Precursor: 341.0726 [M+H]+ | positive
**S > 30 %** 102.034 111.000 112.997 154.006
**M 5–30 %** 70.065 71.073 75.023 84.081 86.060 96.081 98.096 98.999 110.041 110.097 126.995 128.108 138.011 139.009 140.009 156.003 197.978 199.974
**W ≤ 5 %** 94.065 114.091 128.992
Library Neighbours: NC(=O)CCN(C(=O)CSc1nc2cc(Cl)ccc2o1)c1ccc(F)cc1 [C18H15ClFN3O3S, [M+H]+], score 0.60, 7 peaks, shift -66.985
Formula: C15H17ClN2O3S
Fragments: 154.006 C7H5ClNO+, 128.108 C7H14NO+, 102.034 C7H4N+
Smiles: CC1CN(C(=O)CSc2nc3cc(Cl)ccc3o2)CC(C)O1
Instrument: Bruker timsTOF Pro 2
Collision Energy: 60 eV
Ccs: 178.6
